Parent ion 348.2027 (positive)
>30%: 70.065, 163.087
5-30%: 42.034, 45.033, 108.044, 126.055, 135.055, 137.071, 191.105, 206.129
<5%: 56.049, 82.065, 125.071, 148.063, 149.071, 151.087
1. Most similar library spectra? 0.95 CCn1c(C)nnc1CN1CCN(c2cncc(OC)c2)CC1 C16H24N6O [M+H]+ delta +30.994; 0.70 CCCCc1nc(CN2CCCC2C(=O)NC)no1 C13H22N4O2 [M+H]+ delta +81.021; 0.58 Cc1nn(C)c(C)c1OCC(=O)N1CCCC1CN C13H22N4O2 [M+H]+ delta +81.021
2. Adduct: [M+H]+
3. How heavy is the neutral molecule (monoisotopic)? 347.1957
4. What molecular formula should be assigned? C17H25N5O3
5. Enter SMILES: CCOC(C)c1noc(CN2CCN(c3cncc(OC)c3)CC2)n1
6. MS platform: Orbitrap ID-X
7. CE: NCE 60%
